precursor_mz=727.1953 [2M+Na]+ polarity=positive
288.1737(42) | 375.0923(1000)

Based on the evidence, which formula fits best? C15H20N4O2S2. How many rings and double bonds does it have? 8. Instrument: Bruker timsTOF Pro 2. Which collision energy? 40 eV. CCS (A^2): 256.7.
